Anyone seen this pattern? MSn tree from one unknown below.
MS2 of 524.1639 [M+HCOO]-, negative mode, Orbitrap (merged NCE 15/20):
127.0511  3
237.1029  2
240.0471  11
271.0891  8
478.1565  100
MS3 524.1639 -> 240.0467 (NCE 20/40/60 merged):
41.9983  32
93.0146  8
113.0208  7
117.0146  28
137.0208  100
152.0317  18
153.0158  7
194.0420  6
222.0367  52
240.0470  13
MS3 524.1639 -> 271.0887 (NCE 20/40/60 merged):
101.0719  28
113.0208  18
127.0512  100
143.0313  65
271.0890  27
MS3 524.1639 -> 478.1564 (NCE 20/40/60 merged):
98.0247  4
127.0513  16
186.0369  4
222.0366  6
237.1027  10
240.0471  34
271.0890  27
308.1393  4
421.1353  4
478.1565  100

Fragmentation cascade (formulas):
C27H24F2N3O6- -(CH2O2)-> C26H22F2N3O4-
Molecular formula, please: C26H23F2N3O4
Putative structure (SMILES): CC(NC(=O)C(O)c1cc(F)cc(F)c1)C(=O)NC1C(=O)N(C)c2ccccc2-c2ccccc21
